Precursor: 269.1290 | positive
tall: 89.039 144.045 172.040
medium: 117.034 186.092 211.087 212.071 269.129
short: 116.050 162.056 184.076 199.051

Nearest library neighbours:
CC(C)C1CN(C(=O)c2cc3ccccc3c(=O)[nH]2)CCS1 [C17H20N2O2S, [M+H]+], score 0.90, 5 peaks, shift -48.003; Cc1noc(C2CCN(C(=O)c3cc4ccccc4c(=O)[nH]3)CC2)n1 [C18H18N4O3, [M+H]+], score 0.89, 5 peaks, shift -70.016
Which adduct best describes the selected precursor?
[M+H]+
Predicted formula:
C16H16N2O2
Parent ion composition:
C16H17N2O2+
Structure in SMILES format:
C=CCN(CC=C)C(=O)c1cc2ccccc2c(=O)[nH]1
Common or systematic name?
1-oxo-N,N-bis(prop-2-en-1-yl)-1,2-dihydroisoquinoline-3-carboxamide
Instrument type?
Bruker timsTOF Pro 2
Energy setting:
stepped 20/40/60 eV
Collision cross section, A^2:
159.5
